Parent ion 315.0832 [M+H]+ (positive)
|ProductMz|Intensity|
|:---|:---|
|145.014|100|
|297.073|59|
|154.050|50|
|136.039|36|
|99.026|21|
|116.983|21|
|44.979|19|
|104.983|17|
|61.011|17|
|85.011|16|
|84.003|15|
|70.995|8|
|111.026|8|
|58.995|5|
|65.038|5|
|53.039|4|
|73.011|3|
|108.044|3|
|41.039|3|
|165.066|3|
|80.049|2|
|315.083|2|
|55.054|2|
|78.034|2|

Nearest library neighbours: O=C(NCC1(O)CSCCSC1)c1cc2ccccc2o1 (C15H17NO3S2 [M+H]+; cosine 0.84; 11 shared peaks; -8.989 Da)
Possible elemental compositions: C13H18N2O3S2 (+0.1 ppm), C9H15FN2O9 (-0.7 ppm), C18H12F2O3 (+1.5 ppm), C12H18Cl2F2N2O (-1.6 ppm), C8H13F3N6O2S (-4.3 ppm); 31 CHNOPSFCl formulas within 5 ppm
What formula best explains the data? C13H18N2O3S2
Functional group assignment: amide, alcohol, thioether, pyridine
Top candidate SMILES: C1CSCC(O)(CNC(=O)c2cccn(C)c2=O)CS1
Instrument: Orbitrap ID-X, MSn scans merged into one pseudo-MS2
CE: stepped or merged NCE 15/20/40/60
